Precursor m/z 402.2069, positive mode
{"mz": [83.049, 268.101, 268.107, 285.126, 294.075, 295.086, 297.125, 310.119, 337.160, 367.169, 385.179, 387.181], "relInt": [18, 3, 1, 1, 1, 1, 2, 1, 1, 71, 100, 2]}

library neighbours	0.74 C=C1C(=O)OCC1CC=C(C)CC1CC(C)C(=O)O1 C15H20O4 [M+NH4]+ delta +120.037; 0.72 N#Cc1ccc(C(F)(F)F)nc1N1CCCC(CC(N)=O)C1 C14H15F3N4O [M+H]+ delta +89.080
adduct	[M+NH4]+
neutral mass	384.1719
formula	C18H28N2O5S
smiles	CCN(CC)S(=O)(=O)c1ccc(CCC(=O)NCC2(O)CCOC2)cc1
instrument	Bruker timsTOF Pro 2
collision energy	20 eV
ccs	190.1
